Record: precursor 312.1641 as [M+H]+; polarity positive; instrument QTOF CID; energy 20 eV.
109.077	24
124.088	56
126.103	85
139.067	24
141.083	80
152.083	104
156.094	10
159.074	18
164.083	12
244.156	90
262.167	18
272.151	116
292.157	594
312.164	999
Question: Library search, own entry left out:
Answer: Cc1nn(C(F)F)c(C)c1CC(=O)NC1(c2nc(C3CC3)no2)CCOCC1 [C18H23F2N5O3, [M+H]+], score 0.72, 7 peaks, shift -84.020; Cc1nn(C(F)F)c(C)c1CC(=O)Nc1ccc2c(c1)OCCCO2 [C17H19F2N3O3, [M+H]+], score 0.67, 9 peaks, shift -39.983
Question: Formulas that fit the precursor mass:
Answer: C14H19F2N5O (+3.4 ppm), C14H27F2NS2 (+4.9 ppm), C11H23F2N5OS (-7.4 ppm), C9H19F6N5 (+7.6 ppm); 23 CHNOPSFCl formulas within 10 ppm
Question: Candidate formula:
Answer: C14H19F2N5O
Question: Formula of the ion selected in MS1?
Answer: C14H20F2N5O+
Question: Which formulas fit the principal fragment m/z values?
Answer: 292.157 C14H19FN5O+, 272.151 C14H18N5O+, 152.083 C7H10N3O+
Question: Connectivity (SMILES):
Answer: Cc1nn(C)c(NC(=O)Cc2c(C)nn(C(F)F)c2C)c1C
